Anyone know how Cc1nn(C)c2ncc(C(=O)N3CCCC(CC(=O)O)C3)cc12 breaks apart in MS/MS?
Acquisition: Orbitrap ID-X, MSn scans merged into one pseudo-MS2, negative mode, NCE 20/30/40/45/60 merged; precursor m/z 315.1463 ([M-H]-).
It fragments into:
{122.072, 105}
{124.077, 39}
{134.072, 40}
{146.072, 557}
{148.077, 41}
{150.092, 52}
{191.130, 371}
{211.062, 53}
{226.086, 82}
{269.141, 999}
{271.156, 962}
{315.146, 176}
